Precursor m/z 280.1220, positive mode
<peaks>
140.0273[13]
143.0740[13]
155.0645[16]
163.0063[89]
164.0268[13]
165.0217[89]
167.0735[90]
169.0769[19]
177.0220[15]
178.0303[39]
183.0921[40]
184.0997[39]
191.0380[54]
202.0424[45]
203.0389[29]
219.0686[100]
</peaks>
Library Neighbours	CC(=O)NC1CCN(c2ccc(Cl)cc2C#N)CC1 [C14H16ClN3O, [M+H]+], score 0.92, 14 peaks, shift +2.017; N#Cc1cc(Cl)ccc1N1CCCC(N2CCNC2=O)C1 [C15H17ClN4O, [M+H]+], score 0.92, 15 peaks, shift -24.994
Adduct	[M+H]+
Formula	C14H18ClN3O
Precursor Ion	C14H19ClN3O+
Fragments	219.0686 C12H12ClN2+, 167.0735 C12H9N+, 165.0217 C8H6ClN2+
Smiles	C(#N)c1cc(Cl)ccc1N1CCC(NCCO)CC1
Instrument	Bruker timsTOF Pro 2
Collision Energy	40 eV
Ccs	163.2
